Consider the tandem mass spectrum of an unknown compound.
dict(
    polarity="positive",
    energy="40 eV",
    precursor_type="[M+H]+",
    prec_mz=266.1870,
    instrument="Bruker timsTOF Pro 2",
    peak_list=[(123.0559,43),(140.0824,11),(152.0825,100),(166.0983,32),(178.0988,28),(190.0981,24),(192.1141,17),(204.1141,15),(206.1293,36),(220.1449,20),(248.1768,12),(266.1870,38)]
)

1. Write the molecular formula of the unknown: C14H23N3O2
2. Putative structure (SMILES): COc1cc(C)nc(N2CCC(CO)(C(C)C)C2)n1
3. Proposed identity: [1-(4-methoxy-6-methylpyrimidin-2-yl)-3-(propan-2-yl)pyrrolidin-3-yl]methanol
